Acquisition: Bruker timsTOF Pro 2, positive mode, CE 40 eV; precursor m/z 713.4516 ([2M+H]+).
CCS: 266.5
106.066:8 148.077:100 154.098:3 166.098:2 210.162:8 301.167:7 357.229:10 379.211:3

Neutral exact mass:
356.2212
Based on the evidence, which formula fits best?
C20H28N4O2
Canonical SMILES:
CC(=O)Nc1ccc(CNC(=O)c2cc(C(C)C)n(C(C)(C)C)n2)cc1
